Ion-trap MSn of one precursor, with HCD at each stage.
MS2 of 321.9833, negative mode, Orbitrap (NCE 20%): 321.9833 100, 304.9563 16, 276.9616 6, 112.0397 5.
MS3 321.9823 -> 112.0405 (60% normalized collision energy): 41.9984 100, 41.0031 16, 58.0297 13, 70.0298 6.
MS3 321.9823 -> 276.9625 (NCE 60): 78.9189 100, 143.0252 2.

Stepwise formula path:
C12H9BrN3O3- -(C7H3BrN2O)-> C5H6NO2-
C12H9BrN3O3- -(CH3NO)-> C11H6BrN2O2-
ADDUCT: [M-H]-
FORMULA: C12H10BrN3O3
SMILES: O=C1NC(=O)CCC1N1Cc2cc(Br)cnc2C1=O
NAME: 3-(3-bromo-7-oxo-5,7-dihydro-6H-pyrrolo[3,4-b]pyridin-6-yl)piperidine-2,6-dione
